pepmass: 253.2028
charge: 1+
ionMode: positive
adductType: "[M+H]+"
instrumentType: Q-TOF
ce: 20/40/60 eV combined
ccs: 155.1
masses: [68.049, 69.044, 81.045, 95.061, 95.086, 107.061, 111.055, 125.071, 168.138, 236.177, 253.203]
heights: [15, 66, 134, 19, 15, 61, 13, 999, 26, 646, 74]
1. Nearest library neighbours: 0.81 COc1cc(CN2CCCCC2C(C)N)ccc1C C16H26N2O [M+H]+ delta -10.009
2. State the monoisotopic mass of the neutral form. 252.1950
3. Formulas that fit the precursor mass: C13H24N4O (+2.0 ppm), C10H25FN4O2 (-2.5 ppm)
4. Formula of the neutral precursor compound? C13H24N4O
5. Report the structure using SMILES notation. NC1CCCCCN(CC(O)Cn2cccn2)C1
